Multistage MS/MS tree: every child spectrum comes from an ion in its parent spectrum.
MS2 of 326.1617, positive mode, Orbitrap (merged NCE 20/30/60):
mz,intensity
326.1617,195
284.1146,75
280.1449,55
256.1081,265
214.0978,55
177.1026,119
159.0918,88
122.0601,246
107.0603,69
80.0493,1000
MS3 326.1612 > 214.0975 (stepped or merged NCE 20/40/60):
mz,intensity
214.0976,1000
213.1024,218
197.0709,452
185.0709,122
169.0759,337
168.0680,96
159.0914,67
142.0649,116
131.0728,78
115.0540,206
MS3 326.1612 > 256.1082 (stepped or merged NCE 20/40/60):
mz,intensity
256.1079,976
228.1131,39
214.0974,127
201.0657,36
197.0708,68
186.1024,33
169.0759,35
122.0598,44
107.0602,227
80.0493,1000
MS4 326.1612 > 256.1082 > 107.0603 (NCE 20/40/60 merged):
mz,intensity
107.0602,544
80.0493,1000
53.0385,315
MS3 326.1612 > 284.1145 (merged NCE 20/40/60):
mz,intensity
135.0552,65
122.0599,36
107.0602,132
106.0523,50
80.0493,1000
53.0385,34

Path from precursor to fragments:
C17H20N5O2+ -(C3H6)-> C14H14N5O2+
1. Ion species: [M+H]+
2. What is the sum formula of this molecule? C17H19N5O2
3. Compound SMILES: CC(C)n1nnc2ccc(NC(=O)CCn3cccc3)cc2c1=O
